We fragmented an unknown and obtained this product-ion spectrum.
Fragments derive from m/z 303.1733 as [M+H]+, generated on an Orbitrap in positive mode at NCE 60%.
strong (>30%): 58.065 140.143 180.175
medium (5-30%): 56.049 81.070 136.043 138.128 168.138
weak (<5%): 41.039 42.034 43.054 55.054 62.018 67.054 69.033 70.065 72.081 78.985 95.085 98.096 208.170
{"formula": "C14H26N2O3S", "groups": "amide; sulfonamide; piperidine", "smiles": "CC(C)(NS(C)(=O)=O)C(=O)N1CCC2(CCCC2)CC1"}
